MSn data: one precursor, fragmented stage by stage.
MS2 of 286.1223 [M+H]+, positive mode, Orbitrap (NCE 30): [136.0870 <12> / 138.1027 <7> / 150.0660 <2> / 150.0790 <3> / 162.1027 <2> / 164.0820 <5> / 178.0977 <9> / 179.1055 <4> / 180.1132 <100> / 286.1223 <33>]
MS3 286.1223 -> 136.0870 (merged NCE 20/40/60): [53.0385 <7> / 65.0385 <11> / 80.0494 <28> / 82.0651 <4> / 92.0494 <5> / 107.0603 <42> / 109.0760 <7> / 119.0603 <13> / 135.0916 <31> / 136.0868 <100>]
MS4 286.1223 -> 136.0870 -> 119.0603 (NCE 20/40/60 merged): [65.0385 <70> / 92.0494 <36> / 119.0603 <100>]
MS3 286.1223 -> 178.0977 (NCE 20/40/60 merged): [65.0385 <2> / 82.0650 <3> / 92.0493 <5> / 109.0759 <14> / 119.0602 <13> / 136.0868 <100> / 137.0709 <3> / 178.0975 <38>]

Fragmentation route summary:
C12H20N3O3S+ -(C5H10O3S)-> C7H10N3+ -(H3N)-> C7H7N2+
C12H20N3O3S+ -(C3H8O2S)-> C9H12N3O+
{"formula": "C12H19N3O3S", "smiles": "CC(C)S(=O)(=O)CC(=O)Nc1c2c(nn1C)CCC2"}
